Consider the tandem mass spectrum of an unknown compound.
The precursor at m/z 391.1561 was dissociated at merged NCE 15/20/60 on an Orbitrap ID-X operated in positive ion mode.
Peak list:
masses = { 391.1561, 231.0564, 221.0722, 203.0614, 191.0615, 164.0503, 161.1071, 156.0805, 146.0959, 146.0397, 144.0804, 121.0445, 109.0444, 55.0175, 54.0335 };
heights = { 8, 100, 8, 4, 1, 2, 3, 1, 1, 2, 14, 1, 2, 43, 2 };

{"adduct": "[M+H]+", "formula": "C22H19FN4O2", "smiles": "O=C(Cn1cnc(-c2ccc(F)cc2)cc1=O)NCCc1c[nH]c2ccccc12"}
